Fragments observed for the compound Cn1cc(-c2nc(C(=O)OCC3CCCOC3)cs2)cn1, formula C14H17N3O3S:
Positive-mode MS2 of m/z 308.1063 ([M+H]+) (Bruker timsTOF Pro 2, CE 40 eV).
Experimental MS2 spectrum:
192.023,100 C8H6N3OS+ / 120.056,30 / 81.070,24 C6H9+ / 164.028,19 C7H6N3S+ / 79.054,16 C6H7+
194.021,6 / 99.081,2 C6H11O+ / 77.038,2 / 210.032,2 C8H8N3O2S+
Collision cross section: 166.1
